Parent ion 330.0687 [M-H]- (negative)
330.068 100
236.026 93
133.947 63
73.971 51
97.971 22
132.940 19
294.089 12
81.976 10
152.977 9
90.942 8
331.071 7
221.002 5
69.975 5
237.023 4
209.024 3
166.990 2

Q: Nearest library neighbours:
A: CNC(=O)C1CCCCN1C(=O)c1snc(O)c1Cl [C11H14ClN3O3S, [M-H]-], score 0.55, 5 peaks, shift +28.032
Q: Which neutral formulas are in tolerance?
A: C13H18ClN3O3S (+0.7 ppm), C9H14ClN9OS (+8.8 ppm), C10H22ClN3O3S2 (-9.5 ppm); 74 CHNOPSFCl formulas within 10 ppm
Q: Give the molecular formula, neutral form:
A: C13H18ClN3O3S
Q: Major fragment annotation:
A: 294.089 C13H16N3O3S-; 236.026 C7H11ClN3O2S-; 133.947 C3HClNOS-; 132.940 C3ClNOS-; 97.971 C3NOS-
Q: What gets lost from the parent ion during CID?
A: ClH (hydrogen chloride) to 294.089
Q: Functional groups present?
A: amide, lactam, aryl chloride
Q: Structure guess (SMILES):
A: CC(C)CC1C(=O)NCCCN1C(=O)c1snc(O)c1Cl
Q: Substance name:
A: 4-(4-chloro-3-hydroxy-1,2-thiazole-5-carbonyl)-3-(2-methylpropyl)-1,4-diazepan-2-one
Q: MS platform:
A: Bruker timsTOF Pro 2
Q: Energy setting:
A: 40 eV
Q: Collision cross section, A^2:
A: 174.9
